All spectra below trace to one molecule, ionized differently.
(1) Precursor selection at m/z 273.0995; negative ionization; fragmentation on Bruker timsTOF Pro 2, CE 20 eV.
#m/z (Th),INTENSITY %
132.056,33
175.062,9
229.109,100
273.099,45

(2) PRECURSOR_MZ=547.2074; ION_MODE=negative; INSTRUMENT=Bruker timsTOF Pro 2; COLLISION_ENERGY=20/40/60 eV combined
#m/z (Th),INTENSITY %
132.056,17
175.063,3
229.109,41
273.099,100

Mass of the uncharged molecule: 274.1068 from 273.0995 as [M-H]-; 274.1073 from 547.2074 as [2M-H]-.
{"formula": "C13H14N4O3", "fragments": "from the [M-H]- precursor, 229.109 C12H13N4O-; 175.062 C8H7N4O-; 132.056 C7H6N3-", "name": "1-{3-methyl-2H-pyrazolo[3,4-b]pyridine-5-carbonyl}pyrrolidine-3-carboxylic acid", "smiles": "Cc1[nH]nc2ncc(C(=O)N3CCC(C(=O)O)C3)cc12"}
